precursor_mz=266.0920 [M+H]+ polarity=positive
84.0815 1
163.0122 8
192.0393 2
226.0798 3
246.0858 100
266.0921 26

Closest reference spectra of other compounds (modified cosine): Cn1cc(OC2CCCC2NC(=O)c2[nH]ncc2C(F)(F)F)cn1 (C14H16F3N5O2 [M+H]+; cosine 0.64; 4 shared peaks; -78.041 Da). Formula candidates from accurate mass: C7H12F5N3O2 (-0.9 ppm), C10H11F4N3O (+3.4 ppm), C9H16ClN3O4 (+6.8 ppm), C7H12FN5O5 (+9.3 ppm); 23 CHNOPSFCl formulas within 10 ppm. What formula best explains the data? C10H11F4N3O. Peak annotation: 246.0858 C10H11F3N3O+, 163.0122 C5H2F3N2O+. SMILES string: O=C(c1[nH]ncc1C(F)(F)F)N1CCC(F)CC1. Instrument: Bruker timsTOF Pro 2. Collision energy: 20 eV. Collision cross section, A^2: 148.2.
